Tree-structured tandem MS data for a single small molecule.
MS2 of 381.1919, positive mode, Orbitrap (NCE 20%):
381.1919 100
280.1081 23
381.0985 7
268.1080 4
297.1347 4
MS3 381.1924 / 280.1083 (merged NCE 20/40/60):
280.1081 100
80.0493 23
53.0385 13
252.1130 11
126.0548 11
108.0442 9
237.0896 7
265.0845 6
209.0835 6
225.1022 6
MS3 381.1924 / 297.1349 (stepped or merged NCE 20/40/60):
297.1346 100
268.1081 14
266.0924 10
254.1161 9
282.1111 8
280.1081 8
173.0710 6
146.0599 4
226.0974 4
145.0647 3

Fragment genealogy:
C21H25N4O3+, minus C5H11NO gives C16H14N3O2+
C21H25N4O3+, minus C5H8O gives C16H17N4O2+
1. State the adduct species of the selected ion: [M+H]+
2. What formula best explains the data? C21H24N4O3
3. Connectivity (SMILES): COc1ccc(-c2cc3nc4c(c(=O)n3[nH]2)CN(C(=O)CC(C)C)CC4)cc1
4. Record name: 2-(4-methoxyphenyl)-7-(3-methylbutanoyl)-5,6,7,8-tetrahydropyrazolo[1,5-a]pyrido[4,3-d]pyrimidin-9(1H)-one
